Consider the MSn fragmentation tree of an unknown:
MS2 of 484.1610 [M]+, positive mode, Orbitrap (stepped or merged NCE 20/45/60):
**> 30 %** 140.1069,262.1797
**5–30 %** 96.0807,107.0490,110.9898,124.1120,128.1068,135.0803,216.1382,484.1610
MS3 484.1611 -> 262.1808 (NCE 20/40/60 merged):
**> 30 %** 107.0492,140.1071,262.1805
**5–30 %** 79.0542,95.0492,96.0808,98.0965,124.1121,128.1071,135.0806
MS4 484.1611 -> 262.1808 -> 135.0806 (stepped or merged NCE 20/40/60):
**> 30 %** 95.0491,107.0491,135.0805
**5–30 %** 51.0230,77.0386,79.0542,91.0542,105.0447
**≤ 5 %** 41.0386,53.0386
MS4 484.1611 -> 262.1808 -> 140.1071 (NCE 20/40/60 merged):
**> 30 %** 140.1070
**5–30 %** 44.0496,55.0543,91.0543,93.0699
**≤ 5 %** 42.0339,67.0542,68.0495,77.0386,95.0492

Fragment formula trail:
C26H30NO4S2+ -(C10H6O2S2)-> C16H24NO2+ -(C7H13NO)-> C9H11O+
C26H30NO4S2+ -(C10H6O2S2)-> C16H24NO2+ -(C8H10O)-> C8H14NO+
Formula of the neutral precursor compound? C26H30NO4S2+
What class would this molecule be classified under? Organoheterocyclic compounds / Quinuclidines
Compound: Aclidinium
Can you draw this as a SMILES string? O=C(OC1C[N+]2(CCCOc3ccccc3)CCC1CC2)C(O)(c1cccs1)c1cccs1
